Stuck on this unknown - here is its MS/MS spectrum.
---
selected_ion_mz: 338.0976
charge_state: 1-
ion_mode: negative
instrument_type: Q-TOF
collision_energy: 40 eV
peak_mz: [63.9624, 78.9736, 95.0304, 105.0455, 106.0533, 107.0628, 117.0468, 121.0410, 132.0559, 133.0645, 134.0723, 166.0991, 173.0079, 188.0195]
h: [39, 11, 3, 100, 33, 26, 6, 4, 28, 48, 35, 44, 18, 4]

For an [M-H]- ion, the uncharged species has mass 338.0976 + 1.0073 = 339.1049 Da.
Filtering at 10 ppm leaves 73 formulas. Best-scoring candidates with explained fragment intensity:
C11H17N9S2 +0.1 ppm, 87%
C15H18FN3O3S -1.2 ppm, 100%
C9H19FN7O2PS +1.8 ppm, 100%
C18H17N3O2S +2.1 ppm, 100%
C12H19F2N3O4S -4.6 ppm, 100%
Fragments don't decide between C15H18FN3O3S and C18H17N3O2S here. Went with C15H18FN3O3S (-1.2 ppm, RDBE 8).
Going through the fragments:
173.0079 C7H6FO2S-, loss of C8H11N3O
166.0991 C8H12N3O-, loss of C7H5FO2S
134.0723 C7H8N3-, loss of C8H9FO3S
132.0559 C7H6N3-, loss of C8H11FO3S
121.0410 C6H5N2O-, loss of C9H12FNO2S
106.0533 C6H6N2-, loss of C9H11FNO3S
105.0455 C6H5N2-, loss of C9H12FNO3S
78.9736 HNO2S-, loss of C15H16FN2O
63.9624 O2S-, loss of C15H17FN3O
The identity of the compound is COC1CC(c2ncc[nH]2)N(S(=O)(=O)Cc2ccc(F)cc2)C1, formula C15H18FN3O3S.
